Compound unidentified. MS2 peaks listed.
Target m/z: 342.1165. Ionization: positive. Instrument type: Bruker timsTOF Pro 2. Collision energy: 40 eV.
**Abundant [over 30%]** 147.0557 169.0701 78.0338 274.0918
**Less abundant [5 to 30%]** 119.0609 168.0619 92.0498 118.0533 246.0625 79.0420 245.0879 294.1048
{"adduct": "[M+H]+", "formula": "C17H13F2N5O", "smiles": "c12cc(F)c(F)cc1N(C(=O)c1cncc(-n3ccnn3)c1)CCC2"}
